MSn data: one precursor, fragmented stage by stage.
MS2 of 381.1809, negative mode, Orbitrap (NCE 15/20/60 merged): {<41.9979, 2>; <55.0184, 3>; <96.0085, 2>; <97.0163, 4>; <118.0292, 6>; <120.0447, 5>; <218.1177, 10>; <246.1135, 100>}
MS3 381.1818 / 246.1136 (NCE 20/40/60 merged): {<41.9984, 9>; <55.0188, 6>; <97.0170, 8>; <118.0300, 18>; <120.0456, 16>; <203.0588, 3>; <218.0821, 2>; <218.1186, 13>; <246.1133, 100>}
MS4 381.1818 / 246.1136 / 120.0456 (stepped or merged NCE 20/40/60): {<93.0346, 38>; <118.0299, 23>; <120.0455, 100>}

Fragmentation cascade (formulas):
C22H25N2O4-, minus C8H9NO gives C14H16NO3-, minus C7H10O2 gives C7H6NO-
Q: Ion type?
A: [M-H]-
Q: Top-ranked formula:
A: C22H26N2O4
Q: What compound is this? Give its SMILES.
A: CCCOc1ccc(CNC(=O)C2CC(=O)N(c3ccc(OC)cc3)C2)cc1
Q: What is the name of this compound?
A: 1-(4-methoxyphenyl)-5-oxo-N-[(4-propoxyphenyl)methyl]pyrrolidine-3-carboxamide
